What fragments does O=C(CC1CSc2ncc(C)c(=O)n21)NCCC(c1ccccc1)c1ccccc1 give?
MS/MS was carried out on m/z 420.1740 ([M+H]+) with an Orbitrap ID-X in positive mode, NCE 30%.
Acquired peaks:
mz=209.038 | height=100 | assignment=C9H9N2O2S+
mz=278.154 | height=77 | assignment=C19H20NO+
mz=181.043 | height=10 | assignment=C8H9N2OS+
mz=420.174 | height=9 | assignment=C24H26N3O2S+
mz=212.144 | height=3 | assignment=C15H18N+
